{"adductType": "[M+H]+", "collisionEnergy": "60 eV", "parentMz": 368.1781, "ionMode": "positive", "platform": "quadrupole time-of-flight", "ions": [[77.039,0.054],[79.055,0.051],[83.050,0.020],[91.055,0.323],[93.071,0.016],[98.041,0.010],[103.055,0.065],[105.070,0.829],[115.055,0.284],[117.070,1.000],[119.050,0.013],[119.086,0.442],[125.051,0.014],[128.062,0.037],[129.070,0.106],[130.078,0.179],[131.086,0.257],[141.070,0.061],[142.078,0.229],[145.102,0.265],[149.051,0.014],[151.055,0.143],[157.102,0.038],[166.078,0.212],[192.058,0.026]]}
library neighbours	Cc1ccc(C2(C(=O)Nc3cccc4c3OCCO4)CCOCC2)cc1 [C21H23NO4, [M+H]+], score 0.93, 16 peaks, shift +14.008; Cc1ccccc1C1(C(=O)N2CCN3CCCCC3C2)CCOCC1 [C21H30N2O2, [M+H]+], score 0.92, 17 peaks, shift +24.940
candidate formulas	C18H23F2N3O3 (+0.2 ppm), C15H24F3N3O4 (-2.9 ppm), C21H22FN3O2 (+3.3 ppm), C24H21N3O (+6.4 ppm), C14H27FN3O5P (+9.8 ppm); 57 CHNOPSFCl formulas within 10 ppm
formula	C21H22FN3O2
smiles	Cc1ccc(C2(C(=O)Nc3nc4cc(F)ccc4n3C)CCOCC2)cc1
